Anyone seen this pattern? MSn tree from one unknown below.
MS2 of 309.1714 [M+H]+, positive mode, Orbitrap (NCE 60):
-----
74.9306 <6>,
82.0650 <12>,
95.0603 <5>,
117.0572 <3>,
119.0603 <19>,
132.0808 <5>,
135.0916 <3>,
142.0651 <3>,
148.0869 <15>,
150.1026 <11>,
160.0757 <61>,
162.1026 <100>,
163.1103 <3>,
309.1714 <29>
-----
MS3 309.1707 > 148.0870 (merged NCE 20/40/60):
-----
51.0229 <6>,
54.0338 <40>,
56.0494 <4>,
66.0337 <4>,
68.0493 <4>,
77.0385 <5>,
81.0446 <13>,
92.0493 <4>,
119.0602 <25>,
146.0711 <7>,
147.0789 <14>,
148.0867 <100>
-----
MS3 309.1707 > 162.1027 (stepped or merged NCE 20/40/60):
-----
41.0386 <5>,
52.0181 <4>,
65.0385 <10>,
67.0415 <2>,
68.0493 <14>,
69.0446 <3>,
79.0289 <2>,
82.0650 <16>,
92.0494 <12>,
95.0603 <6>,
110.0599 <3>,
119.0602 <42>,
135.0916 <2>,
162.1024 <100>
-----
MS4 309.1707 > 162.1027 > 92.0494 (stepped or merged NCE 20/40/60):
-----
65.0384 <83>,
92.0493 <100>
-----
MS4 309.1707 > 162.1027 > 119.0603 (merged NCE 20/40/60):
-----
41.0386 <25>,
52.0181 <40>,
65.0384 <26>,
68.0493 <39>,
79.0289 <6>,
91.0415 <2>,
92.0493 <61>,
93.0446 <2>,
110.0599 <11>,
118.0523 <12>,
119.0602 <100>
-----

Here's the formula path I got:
C18H21N4O+ -(C10H11NO)-> C8H10N3+
C18H21N4O+ -(C9H9NO)-> C9H12N3+ -(C3H6N2)-> C6H6N+
C18H21N4O+ -(C9H9NO)-> C9H12N3+ -(C2H5N)-> C7H7N2+
1. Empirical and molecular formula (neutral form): C18H20N4O
2. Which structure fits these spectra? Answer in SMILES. O=c1cccc2n1CC1CC2CN(c2ccnc(C3CC3)n2)C1
